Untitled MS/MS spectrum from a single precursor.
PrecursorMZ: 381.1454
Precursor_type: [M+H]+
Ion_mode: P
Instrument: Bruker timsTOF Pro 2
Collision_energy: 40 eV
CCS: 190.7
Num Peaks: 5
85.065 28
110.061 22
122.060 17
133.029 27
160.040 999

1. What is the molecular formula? C21H20N2O5
2. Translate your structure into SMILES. O=C(CN1C(=O)c2ccccc2C1=O)Nc1cccc(OCC2CCCO2)c1
